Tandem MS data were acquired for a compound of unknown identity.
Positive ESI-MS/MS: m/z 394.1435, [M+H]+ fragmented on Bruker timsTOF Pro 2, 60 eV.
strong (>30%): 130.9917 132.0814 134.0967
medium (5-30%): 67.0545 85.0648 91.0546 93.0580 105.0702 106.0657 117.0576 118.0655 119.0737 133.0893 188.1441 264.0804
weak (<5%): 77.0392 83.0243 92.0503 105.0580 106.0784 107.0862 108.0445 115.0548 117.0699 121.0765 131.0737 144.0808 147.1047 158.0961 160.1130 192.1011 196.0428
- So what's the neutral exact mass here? 393.1358
- Neutral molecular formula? C18H23N3O5S
- Which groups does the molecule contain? carboxylic acid; aniline nitrogen; sulfonamide; benzene ring; pyrazole
- What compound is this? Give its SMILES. CC(C)(C(=O)O)c1ccc(NS(=O)(=O)c2cnn(C3CCOCC3)c2)cc1
